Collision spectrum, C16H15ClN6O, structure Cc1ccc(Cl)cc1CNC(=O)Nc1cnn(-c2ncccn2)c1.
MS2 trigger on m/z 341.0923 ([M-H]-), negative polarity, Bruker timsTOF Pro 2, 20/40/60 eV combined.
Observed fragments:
- over 30%: 160.0625 [C7H6N5-]
- 5 to 30%: 133.0516 152.0268 [C8H7ClN-] 180.0219 [C9H7ClNO-] 186.0418 [C8H4N5O-] 341.0933 [C16H14ClN6O-]
Ion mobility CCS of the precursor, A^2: 198.8
